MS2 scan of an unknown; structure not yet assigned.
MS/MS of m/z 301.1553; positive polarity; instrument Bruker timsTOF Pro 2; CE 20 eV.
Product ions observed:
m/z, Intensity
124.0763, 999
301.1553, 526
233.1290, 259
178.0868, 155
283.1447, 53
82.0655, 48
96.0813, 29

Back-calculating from [M+H]+, 301.1553 - 1.0073 yields a neutral mass of 300.1480 Da.
There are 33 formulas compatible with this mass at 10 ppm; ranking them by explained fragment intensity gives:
C8H22FN6O3P +1.7 ppm, 100%
C17H20N2O3 +2.1 ppm, 100%
C12H21ClN6O +5.0 ppm, 97%
C11H21N6O2P +5.5 ppm, 97%
C10H17FN8O2 +7.2 ppm, 97%
Fragment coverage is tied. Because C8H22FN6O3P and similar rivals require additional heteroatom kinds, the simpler C17H20N2O3 is chosen (+2.1 ppm; RDBE 9).
With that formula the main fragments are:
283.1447 C17H19N2O2+, loss of water (H2O)
233.1290 C13H17N2O2+, loss of C4H4O
178.0868 C10H12NO2+, loss of C7H9NO
124.0763 C7H10NO+, loss of C10H11NO2
82.0655 C5H8N+, loss of C12H13NO3
All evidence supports C17H20N2O3 with the connectivity CC(C)c1cnc(COc2cccc(NC(=O)C3CC3)c2)o1.
